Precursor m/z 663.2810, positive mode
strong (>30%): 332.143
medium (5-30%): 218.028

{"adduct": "[2M+H]+", "formula": "C17H21N3O2S", "smiles": "COc1ccc(-c2ncc(C(=O)N3CCC(N)CC3C)s2)cc1", "instrument": "Bruker timsTOF Pro 2", "collision_energy": "60 eV"}
